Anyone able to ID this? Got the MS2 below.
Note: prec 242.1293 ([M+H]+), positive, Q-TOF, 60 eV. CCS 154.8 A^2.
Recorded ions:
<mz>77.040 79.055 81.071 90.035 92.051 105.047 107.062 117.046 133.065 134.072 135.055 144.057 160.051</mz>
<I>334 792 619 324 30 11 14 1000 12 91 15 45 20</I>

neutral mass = 241.1215
precursor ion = C14H16N3O+
fragments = 144.057 C8H6N3+, 134.072 C7H8N3+, 117.046 C7H5N2+, 92.051 C6H6N+, 90.035 C6H4N+, 81.071 C6H9+, 79.055 C6H7+, 77.040 C6H5+
formula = C14H15N3O
rdbe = 9
groups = amide; pyridine
smiles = CC1(C(=O)Nc2nccc3cc[nH]c23)CC=CC1
